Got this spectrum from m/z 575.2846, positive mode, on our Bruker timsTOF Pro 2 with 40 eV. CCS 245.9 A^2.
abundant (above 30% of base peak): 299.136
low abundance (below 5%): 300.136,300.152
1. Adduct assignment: [2M+Na]+
2. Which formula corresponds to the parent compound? C15H20N2O3
3. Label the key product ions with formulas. 299.136 C15H20N2NaO3+
